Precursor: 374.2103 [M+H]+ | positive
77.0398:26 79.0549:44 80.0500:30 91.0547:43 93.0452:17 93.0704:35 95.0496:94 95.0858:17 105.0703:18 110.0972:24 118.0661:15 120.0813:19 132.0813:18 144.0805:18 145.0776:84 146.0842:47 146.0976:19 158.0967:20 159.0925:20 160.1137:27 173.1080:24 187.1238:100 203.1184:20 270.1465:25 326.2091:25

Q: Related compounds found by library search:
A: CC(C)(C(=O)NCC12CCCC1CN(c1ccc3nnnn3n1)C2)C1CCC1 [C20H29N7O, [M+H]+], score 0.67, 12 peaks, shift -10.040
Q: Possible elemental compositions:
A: C12H32ClN7O2S (+0.9 ppm), C18H24FN7O (+1.0 ppm), C13H24F5N7 (+4.5 ppm), C20H33ClFNS (+6.4 ppm), C15H28FN7OS (-8.0 ppm); 55 CHNOPSFCl formulas within 10 ppm
Q: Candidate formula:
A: C18H24FN7O
Q: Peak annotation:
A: 326.2091 C17H24N7+, 95.0496 C6H7O+, 93.0704 C7H9+, 91.0547 C7H7+, 80.0500 C5H6N+
Q: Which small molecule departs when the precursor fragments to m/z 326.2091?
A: CHFO
Q: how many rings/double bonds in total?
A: 10
Q: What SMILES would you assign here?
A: C1N(c2ccc3nnnn3n2)CC2CCCC12CNC(=O)C1(F)CCCC1
Q: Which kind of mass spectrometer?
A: Bruker timsTOF Pro 2
Q: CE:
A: 60 eV
Q: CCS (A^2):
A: 190.2
